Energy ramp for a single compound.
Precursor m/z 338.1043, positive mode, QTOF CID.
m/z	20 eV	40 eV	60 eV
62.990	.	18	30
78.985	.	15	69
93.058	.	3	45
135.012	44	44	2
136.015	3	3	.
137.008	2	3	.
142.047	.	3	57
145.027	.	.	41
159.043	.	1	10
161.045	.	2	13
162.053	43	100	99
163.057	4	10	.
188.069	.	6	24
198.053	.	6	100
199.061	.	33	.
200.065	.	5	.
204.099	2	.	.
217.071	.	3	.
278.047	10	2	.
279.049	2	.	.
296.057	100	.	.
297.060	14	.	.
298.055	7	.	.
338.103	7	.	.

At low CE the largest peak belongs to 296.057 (C11H13F3NO3S+); by high CE, 198.053 (C10H7F3N+) is largest.
1. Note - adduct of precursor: [M+H]+
2. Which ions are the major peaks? 296.057 C11H13F3NO3S+; 278.047 C11H11F3NO2S+; 198.053 C10H7F3N+; 188.069 C9H9F3N+; 162.053 C7H7F3N+; 145.027 C7H4F3+; 142.047 C7H6F2N+; 135.012 C4H7O3S+
3. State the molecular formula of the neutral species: C14H18F3NO3S
4. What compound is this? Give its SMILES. CC(C)N(C(=O)C(C)S(C)(=O)=O)c1cccc(C(F)(F)F)c1
